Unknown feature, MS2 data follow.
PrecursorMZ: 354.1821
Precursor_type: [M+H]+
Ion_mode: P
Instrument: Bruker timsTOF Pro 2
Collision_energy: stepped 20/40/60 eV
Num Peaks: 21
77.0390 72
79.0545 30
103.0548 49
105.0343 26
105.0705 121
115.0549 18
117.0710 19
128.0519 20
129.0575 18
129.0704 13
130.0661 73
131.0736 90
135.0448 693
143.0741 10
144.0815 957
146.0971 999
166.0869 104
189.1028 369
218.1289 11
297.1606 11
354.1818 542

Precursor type [M+H]+; M(neutral) = 354.1821 - 1.0073 = 353.1748 Da.
Considering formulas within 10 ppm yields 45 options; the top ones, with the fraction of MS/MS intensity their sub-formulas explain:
C17H24FN3O4 -0.7 ppm, 99%
C20H23N3O3 +2.5 ppm, 99%
C15H24ClN7O +4.9 ppm, 99%
Coverage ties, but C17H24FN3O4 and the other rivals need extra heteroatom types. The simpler C20H23N3O3 is right (+2.5 ppm; RDBE 11).
Which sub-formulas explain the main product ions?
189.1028 C11H13N2O+, loss of C9H11NO2
166.0869 C9H12NO2+, loss of C11H12N2O
146.0971 C10H12N+, loss of C10H12N2O3
144.0815 C10H10N+, loss of C10H14N2O3
135.0448 C8H7O2+, loss of C12H17N3O; methylenedioxybenzyl or methoxybenzoyl
131.0736 C9H9N+, loss of C11H15N2O3
130.0661 C9H8N+, loss of C11H16N2O3
105.0705 C8H9+, loss of C12H15N3O3
77.0390 C6H5+, loss of C14H19N3O3; phenyl
Product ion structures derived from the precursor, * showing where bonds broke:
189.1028 *C(=O)NC1CN(C)Cc2ccccc21
166.0869 *N(C)Cc1ccc2c(c1)OCO2
146.0971 *C1CN(C)Cc2ccccc21
144.0815 *C1CN(C)Cc2ccccc21
The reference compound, c1cccc2c1CN(C)CC2NC(=O)N(C)Cc1ccc2c(c1)OCO2, has the formula C20H23N3O3.
